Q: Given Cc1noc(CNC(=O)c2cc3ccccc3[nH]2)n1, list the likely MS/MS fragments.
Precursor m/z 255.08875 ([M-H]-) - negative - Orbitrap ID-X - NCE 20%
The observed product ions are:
41.99811 39% "CNO-"; 116.05021 3% "C8H6N-"; 141.04544 4% "C9H5N2-"; 159.05588 12% "C9H7N2O-"; 171.05587 100% "C10H7N2O-"; 214.06154 5%; 255.08824 21% "C13H11N4O2-"
